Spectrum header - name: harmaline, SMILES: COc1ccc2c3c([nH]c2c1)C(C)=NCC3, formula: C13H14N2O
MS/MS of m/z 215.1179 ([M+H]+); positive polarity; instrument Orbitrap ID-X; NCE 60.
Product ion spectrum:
- strong, > 30 %: 172.099 [C11H12N2+]; 200.094 [C12H12N2O+]; 174.091 [C11H12NO+]
- medium, 5–30 %: 159.068 [C10H9NO+]; 131.073 [C9H9N+]; 68.049 [C4H6N+]; 171.092 [C11H11N2+]; 215.118 [C13H15N2O+]; 185.071 [C11H9N2O+]; 199.086 [C12H11N2O+]; 143.073 [C10H9N+]; 42.034 [C2H4N+]; 155.073 [C11H9N+]; 183.068 [C12H9NO+]; 157.076 [C10H9N2+]
- weak, ≤ 5 %: 198.091 [C13H12NO+]; 167.073 [C12H9N+]; 173.084 [C11H11NO+]; 130.065 [C9H8N+]; 154.065 [C11H8N+]
